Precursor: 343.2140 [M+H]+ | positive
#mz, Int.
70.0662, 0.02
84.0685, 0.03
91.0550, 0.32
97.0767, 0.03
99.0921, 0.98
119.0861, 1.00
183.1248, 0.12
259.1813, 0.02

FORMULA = C19H26N4O2
FRAGMENTS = 183.1248 C8H15N4O+; 119.0861 C9H11+; 99.0921 C5H11N2+; 97.0767 C5H9N2+; 84.0685 C4H8N2+
GROUPS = amide, tertiary amine, benzene ring, piperazine
SMILES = Cc1nc(CN2CCN(C(=O)CC(C)(C)c3ccccc3)CC2)no1
INSTRUMENT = Bruker timsTOF Pro 2
COLLISION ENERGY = 40 eV
CCS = 181.5
